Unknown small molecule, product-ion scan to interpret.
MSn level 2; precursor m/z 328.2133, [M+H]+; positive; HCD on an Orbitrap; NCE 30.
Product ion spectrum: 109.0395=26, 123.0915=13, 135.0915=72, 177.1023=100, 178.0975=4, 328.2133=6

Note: [M+H]+ assumed; M = 328.2133 - 1.0073 = 327.2060 Da.
9 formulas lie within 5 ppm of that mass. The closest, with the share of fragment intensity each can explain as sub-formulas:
C18H25N5O +0.3 ppm, 100%
C15H26FN5O2 -3.1 ppm, 100%
C16H30N3O2P -4.7 ppm, 100%
Tie-break: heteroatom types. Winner C18H25N5O (+0.3 ppm, RDBE 9); runner-up C15H26FN5O2 needs more element kinds.
Fragment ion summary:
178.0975 C9H12N3O+, loss of C9H14N2
177.1023 C10H13N2O+, loss of C8H13N3
135.0915 C8H11N2+, loss of C10H15N3O
123.0915 C7H11N2+, loss of C11H15N3O
109.0395 C5H5N2O+, loss of C13H21N3
The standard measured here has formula C18H25N5O and structure Cc1c(C(=O)NCc2ncccc2N(C)C)cnn1C1CCCC1.
A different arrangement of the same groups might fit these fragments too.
